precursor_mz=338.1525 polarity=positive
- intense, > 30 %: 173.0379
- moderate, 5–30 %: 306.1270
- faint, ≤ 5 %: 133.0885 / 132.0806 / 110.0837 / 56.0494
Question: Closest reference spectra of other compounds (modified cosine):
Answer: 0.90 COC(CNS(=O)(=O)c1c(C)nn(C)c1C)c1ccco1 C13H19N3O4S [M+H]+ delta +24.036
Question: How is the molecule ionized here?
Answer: [M+H]+
Question: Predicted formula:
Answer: C16H23N3O3S
Question: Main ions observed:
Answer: 306.1270 C15H20N3O2S+, 173.0379 C6H9N2O2S+, 110.0837 C6H10N2+
Question: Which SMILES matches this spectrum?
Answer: COC(CNS(=O)(=O)c1c(C)nn(C)c1C)c1ccccc1C
Question: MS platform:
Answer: Orbitrap ID-X
Question: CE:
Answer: NCE 30%
